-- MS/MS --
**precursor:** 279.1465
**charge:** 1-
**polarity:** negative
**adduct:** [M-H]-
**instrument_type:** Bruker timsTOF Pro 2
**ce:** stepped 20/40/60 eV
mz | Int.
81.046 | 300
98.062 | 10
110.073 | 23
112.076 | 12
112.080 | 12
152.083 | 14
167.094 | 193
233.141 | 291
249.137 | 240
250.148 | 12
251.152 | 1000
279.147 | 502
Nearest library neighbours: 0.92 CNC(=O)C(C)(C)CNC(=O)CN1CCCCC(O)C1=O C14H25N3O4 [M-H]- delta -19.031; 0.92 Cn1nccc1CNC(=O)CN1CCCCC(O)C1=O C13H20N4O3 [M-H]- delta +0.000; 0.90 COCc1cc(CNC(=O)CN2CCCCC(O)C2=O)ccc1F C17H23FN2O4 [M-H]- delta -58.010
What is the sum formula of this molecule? C13H20N4O3
Determine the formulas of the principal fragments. 251.152 C12H19N4O2-, 249.137 C12H17N4O2-, 233.141 C12H17N4O-, 167.094 C7H11N4O-, 81.046 C4H5N2-
Predicted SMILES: Cn1cncc1CNC(=O)CN1CCCCC(O)C1=O
